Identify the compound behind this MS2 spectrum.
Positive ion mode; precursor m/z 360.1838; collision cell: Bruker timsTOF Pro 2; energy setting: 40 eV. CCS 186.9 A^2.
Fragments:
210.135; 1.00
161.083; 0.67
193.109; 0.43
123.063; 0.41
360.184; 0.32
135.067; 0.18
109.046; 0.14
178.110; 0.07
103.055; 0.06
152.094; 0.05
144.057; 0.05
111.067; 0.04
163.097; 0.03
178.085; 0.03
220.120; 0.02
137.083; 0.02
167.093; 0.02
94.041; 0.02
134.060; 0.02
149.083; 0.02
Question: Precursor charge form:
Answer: [M+H]+
Question: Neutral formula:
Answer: C18H22FN5O2
Question: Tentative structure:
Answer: COC1CN(c2ccnc(N)n2)CC1NC(=O)CCc1ccccc1F
